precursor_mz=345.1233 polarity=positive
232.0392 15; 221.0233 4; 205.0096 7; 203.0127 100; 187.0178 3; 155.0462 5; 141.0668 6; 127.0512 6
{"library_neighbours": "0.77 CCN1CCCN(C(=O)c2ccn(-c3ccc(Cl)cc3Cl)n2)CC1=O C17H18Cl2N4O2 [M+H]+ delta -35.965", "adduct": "[M+H]+", "candidate_formulas": "C13H20N4O5S (+1.7 ppm), C15H21ClN2O5 (+6.2 ppm), C12H23Cl2FN4O2 (-6.4 ppm), C13H23ClF2N2O2S (+6.8 ppm), C10H22Cl2N6O3 (+8.7 ppm); 81 CHNOPSFCl formulas within 10 ppm", "formula": "C13H20N4O5S", "groups": "amide, sulfonamide, pyrimidine", "smiles": "Cn1cc(S(=O)(=O)N(CC(N)=O)C2CCCC2)c(=O)n(C)c1=O", "name": "2-(N-cyclopentyl-1,3-dimethyl-2,4-dioxo-1,2,3,4-tetrahydropyrimidine-5-sulfonamido)acetamide", "instrument": "Bruker timsTOF Pro 2", "collision_energy": "40 eV", "ccs": "174.8"}
